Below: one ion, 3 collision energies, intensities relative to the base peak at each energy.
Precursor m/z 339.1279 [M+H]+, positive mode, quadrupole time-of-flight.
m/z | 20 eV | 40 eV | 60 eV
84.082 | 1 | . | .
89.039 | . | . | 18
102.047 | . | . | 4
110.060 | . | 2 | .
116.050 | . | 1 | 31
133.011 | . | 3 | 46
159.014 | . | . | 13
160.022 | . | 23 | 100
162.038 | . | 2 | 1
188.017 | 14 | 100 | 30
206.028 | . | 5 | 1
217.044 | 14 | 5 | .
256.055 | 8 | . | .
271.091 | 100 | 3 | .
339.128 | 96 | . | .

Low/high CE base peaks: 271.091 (C15H15N2OS+) / 160.022 (C9H6NS+).
Fragment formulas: 271.091 C15H15N2OS+; 217.044 C11H9N2OS+; 188.017 C10H6NOS+; 160.022 C9H6NS+; 159.014 C9H5NS+; 116.050 C8H6N+. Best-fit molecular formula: C18H18N4OS. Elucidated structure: O=C(c1nc(-c2ccccc2)cs1)N1CCC(n2cccn2)CC1.
